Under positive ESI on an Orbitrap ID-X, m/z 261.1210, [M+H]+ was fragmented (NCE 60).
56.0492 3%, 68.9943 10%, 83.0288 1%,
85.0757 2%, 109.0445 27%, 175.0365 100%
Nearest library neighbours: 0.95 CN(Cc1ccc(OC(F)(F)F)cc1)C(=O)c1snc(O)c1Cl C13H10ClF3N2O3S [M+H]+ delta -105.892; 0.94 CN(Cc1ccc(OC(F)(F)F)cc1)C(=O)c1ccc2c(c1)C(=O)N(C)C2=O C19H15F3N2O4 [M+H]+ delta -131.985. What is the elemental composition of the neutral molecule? C12H15F3N2O. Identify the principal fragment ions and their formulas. 175.0365 C8H6F3O+; 68.9943 CF3+; 56.0492 C3H6N+. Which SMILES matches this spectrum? FC(F)(F)Oc1ccc(CN2CCNCC2)cc1.
